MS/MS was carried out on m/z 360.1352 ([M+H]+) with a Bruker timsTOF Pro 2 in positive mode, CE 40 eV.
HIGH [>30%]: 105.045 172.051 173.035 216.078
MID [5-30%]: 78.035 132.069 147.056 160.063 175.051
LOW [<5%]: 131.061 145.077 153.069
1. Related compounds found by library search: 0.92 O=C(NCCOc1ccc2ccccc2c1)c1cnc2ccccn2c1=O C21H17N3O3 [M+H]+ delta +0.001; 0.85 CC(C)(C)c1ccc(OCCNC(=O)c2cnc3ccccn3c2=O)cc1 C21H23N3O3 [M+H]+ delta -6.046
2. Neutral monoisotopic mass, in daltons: 359.1270
3. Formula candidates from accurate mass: C21H17N3O3 (+2.6 ppm), C9H23FN7O3PS (-7.1 ppm), C15H28Cl2FNOS (+7.4 ppm), C14H22N3O6P (+9.2 ppm); 85 CHNOPSFCl formulas within 10 ppm
4. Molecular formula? C21H17N3O3
5. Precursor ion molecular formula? C21H18N3O3+
6. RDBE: 15
7. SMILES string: O=C(NCCOc1cccc2ccccc12)c1cnc2ccccn2c1=O
